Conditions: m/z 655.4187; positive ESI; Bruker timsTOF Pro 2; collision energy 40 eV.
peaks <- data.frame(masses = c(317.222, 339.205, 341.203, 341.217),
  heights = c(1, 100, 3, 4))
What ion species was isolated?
[2M+Na]+
Mass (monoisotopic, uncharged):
316.2151
Chemical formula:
C19H28N2O2
